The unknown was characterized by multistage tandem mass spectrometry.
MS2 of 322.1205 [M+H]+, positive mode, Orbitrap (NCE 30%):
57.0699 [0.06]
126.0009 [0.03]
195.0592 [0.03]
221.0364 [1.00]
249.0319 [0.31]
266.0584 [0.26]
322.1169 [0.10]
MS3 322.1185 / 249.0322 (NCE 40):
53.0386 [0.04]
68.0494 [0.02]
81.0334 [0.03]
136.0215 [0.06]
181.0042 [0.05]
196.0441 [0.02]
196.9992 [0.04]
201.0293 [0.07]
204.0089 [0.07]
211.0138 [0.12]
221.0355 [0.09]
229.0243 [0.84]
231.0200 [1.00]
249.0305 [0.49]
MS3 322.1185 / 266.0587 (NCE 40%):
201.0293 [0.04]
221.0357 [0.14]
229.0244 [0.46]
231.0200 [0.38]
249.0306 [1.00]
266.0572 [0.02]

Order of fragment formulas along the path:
C17H21ClNO3+, minus C4H11N gives C13H10ClO3+
C17H21ClNO3+, minus C4H8 gives C13H13ClNO3+
formula	C17H20ClNO3
smiles	COc1ccc(-c2ccc(CNCC3CCCO3)o2)cc1Cl
name	1-[5-(3-chloro-4-methoxyphenyl)furan-2-yl]-N-(tetrahydrofuran-2-ylmethyl)methanamine
